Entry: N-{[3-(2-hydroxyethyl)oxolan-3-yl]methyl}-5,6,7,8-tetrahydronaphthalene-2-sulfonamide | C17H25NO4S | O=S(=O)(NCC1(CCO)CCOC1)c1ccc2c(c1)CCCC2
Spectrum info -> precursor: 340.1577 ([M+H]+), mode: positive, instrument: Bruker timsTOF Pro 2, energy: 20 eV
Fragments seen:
<pre>
111.0809: 0.12 (C7H11O+)
131.0863: 0.14 (C10H11+)
195.0487: 0.69 (C10H11O2S+)
212.0749: 0.20 (C10H14NO2S+)
224.0748: 0.32 (C11H14NO2S+)
322.1480: 1.00 (C17H24NO3S+)
340.1586: 0.27 (C17H26NO4S+)
</pre>
CCS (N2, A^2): 180.3
